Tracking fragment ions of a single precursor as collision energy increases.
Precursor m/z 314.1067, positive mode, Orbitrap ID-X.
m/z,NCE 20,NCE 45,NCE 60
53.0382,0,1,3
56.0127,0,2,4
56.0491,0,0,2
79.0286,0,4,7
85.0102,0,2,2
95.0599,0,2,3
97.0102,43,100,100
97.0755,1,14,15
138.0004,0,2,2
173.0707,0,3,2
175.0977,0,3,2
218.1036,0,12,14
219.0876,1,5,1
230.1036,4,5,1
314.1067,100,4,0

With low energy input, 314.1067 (C15H16N5OS+) is the prominent product ion; with high energy input, 97.0102 (C5H5S+) is.
- By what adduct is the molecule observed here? [M+H]+
- Which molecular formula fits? C15H15N5OS
- Which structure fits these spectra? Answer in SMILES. Cc1cc(C)n(-c2ccc(C(=O)NCc3cccs3)nn2)n1
